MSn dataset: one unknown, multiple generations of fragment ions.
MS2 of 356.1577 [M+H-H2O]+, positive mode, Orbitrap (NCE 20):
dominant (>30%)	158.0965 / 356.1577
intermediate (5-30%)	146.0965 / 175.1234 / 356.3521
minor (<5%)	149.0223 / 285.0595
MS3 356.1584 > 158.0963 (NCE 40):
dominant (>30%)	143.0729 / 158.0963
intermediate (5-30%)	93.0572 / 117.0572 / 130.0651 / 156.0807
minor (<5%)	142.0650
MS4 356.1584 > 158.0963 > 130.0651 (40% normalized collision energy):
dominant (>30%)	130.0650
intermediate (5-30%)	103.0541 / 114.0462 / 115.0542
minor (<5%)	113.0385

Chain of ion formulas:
C17H21F3N3O2+ -(C6H9F3N2O2)-> C11H12N+ -(C2H4)-> C9H8N+
Suggest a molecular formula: C17H22F3N3O3
Report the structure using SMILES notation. CC(C)(NC(=O)C(F)(F)F)C(=O)N1CCC(O)(Cc2ccccn2)CC1
